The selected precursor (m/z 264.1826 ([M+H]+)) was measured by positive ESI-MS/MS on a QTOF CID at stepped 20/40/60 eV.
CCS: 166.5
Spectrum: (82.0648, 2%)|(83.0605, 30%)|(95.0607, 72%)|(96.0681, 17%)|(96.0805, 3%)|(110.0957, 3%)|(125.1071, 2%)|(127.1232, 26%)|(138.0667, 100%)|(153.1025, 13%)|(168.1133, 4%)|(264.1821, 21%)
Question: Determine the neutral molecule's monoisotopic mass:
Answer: 263.1746
Question: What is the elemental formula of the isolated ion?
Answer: C13H22N5O+
Question: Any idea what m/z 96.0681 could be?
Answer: C5H8N2+
Question: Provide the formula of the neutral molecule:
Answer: C13H21N5O
Question: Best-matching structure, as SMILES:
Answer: CN1CC2CCN(C(=O)NCc3cncn3C)C2C1
